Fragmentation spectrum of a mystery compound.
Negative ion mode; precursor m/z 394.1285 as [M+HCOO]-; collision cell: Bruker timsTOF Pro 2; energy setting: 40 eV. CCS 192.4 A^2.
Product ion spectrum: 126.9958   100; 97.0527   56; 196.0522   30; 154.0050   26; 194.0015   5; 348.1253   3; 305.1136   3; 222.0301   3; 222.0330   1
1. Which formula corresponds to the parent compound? C16H20ClN5O2
2. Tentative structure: CCn1cnnc1CNC(=O)NC1CCCOc2cc(Cl)ccc21
